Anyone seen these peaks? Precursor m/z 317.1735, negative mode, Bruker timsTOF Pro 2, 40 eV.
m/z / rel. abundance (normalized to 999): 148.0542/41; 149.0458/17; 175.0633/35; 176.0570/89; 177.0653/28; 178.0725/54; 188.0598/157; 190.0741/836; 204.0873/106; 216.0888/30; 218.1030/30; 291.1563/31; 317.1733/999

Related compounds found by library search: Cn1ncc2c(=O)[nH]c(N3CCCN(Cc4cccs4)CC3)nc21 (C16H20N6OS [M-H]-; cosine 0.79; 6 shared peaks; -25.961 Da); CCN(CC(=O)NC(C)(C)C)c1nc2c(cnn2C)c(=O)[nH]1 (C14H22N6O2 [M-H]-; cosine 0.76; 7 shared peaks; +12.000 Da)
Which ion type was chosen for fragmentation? [M-H]-
Formulas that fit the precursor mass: C15H22N6O2 (+1.1 ppm), C10H25F3N6S (-1.8 ppm), C17H28F2OS (-6.7 ppm); 24 CHNOPSFCl formulas within 10 ppm
What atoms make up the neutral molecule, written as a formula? C15H22N6O2
Which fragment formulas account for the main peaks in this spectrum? 291.1563 C13H19N6O2-; 216.0888 C10H10N5O-; 204.0873 C9H10N5O-; 190.0741 C8H8N5O-; 178.0725 C7H8N5O-; 176.0570 C7H6N5O-; 175.0633 C8H7N4O-
So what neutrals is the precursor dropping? C2H2 (acetylene) to 291.1563
Connectivity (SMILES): n1cc2c(=O)[nH]c(N3CCN(CC4CCCO4)CC3)nc2n1C
